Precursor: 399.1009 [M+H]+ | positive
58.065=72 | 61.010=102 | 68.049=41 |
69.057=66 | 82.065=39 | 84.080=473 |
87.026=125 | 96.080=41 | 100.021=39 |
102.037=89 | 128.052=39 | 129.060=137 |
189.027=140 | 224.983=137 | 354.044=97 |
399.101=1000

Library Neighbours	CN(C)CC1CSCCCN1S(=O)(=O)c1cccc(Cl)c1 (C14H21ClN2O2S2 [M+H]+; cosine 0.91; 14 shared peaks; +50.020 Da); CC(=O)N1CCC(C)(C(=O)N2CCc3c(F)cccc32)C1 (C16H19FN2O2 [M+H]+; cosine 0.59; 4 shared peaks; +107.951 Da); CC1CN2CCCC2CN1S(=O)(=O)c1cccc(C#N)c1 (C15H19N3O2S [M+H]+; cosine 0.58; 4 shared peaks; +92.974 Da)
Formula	C15H21F3N2O3S2
Precursor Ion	C15H22F3N2O3S2+
Fragments	224.983 C7H4F3O3S+; 129.060 C6H11NS+; 84.080 C5H10N+
Smiles	CN(C)CC1CSCCCN1S(=O)(=O)c1ccc(OC(F)(F)F)cc1
Instrument	Orbitrap ID-X
Collision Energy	merged NCE 20/45/60
